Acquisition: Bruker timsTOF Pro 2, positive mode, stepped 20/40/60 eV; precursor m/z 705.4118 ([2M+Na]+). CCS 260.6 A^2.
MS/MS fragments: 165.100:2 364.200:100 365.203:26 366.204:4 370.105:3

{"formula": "C20H27N3O2", "fragments": "364.200 C20H27N3NaO2+", "smiles": "CC(=O)N1CCCN(C(=O)NCC2CC23CCc2ccccc23)CC1"}
